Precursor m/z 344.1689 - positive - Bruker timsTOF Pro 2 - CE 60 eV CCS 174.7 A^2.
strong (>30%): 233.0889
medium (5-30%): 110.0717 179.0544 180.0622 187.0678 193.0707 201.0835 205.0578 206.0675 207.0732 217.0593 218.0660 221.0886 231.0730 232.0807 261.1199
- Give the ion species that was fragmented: [M+H]+
- Monoisotopic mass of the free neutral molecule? 343.1609
- Which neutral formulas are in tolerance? C18H19F2N5 (+2.2 ppm), C14H25ClF3N3O (-6.4 ppm), C11H25N3O9 (+7.4 ppm); 44 CHNOPSFCl formulas within 10 ppm
- Write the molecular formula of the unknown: C18H19F2N5
- Annotated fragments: 233.0889 C13H11F2N2+; 218.0660 C12H8F2N2+; 207.0732 C11H9F2N2+
- Which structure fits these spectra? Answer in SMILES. c12nc(C)cc(N3CCCC(c4nncn4C)C3)c1ccc(F)c2F
